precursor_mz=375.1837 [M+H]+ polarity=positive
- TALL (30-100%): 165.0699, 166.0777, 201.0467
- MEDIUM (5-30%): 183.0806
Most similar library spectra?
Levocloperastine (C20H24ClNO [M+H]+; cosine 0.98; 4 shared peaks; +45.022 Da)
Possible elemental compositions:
C21H27ClN2O2 (+0.8 ppm), C17H25F3N4S (+3.3 ppm), C15H27F4N2O2P (+4.8 ppm); 40 CHNOPSFCl formulas within 5 ppm
Empirical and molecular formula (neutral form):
C21H27ClN2O2
For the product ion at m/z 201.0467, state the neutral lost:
C8H18N2O2
Rings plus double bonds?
9
Chemical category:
Diphenylmethanes
Elucidated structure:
c1cc(C(c2ccccc2)N2CCN(CCOCCO)CC2)ccc1Cl
Chemical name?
hydroxyzine
Instrument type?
Orbitrap ID-X
Collision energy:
NCE 60
